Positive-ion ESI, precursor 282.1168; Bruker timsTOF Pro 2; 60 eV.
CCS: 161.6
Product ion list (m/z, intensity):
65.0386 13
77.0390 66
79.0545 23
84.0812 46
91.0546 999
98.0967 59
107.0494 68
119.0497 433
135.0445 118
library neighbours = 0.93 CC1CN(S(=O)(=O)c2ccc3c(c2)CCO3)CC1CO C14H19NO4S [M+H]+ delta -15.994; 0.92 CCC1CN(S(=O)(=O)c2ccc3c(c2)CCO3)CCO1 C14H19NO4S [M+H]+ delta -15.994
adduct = [M+H]+
neutral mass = 281.1086
candidate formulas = C14H17ClFN3 (+0.1 ppm), C14H19NO3S (+3.4 ppm), C11H18ClF2N3O (-4.0 ppm), C11H23NO3S2 (-8.6 ppm); 20 CHNOPSFCl formulas within 10 ppm
formula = C14H19NO3S
precursor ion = C14H20NO3S+
fragments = 119.0497 C8H7O+; 107.0494 C7H7O+; 98.0967 C6H12N+; 91.0546 C7H7+; 84.0812 C5H10N+; 77.0390 C6H5+
diagnostic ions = 91.0546 = benzyl/tropylium, 84.0812 = tetrahydropyridinium (piperidine type), 77.0390 = phenyl
smiles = CC1CCCN(S(=O)(=O)c2ccc3c(c2)CCO3)C1
name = 1-(2,3-dihydro-1-benzofuran-5-sulfonyl)-3-methylpiperidine
